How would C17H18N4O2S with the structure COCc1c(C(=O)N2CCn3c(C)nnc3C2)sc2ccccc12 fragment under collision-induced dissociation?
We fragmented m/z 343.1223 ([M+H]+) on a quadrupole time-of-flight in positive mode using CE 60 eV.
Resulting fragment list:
96.0562 3 C4H6N3+
103.0548 11
115.0549 10
137.0834 3 C6H9N4+
140.0505 8
145.0107 3 C9H5S+
146.0194 4 C9H6S+
147.0270 100 C9H7S+
159.0147 7 C9H5NS+
160.0220 5 C9H6NS+
161.0067 3 C9H5OS+
171.0275 11 C11H7S+
172.0260 10
175.0218 50 C10H7OS+
184.0222 7 C11H6NS+
184.0340 3
185.0062 7 C11H5OS+
186.0380 21 C11H8NS+
188.0180 4 C10H6NOS+
255.0477 7
